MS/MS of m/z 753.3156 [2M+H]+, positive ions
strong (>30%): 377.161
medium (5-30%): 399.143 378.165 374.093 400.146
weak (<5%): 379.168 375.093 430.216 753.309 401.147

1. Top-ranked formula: C21H20N4O3
2. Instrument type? Bruker timsTOF Pro 2
3. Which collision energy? 20 eV
4. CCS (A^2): 269.4
